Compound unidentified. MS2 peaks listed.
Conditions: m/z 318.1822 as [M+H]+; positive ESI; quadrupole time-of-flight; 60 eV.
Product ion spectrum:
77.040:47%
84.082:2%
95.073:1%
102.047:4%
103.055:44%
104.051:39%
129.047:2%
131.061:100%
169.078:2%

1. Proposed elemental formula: C17H23N3O3
2. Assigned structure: COCC1CN(C(=O)Cn2ncc3ccccc32)CC(C)(C)O1
